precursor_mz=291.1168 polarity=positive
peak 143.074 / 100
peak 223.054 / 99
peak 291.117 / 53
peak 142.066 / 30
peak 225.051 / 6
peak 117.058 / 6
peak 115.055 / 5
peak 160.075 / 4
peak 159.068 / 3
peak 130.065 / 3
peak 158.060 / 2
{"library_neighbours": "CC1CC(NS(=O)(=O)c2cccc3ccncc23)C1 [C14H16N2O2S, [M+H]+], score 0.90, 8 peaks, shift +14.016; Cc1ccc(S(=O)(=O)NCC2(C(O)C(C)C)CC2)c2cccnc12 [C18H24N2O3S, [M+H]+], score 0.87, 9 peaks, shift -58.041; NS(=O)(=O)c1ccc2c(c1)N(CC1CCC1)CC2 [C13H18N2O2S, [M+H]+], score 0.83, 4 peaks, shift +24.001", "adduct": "[M+H]+", "formula": "C15H18N2O2S", "smiles": "Cc1ccc(S(=O)(=O)NC(C)C2CC2)c2cccnc12", "name": "N-(1-cyclopropylethyl)-8-methylquinoline-5-sulfonamide", "instrument": "Bruker timsTOF Pro 2", "collision_energy": "20/40/60 eV combined", "ccs": "167.9"}
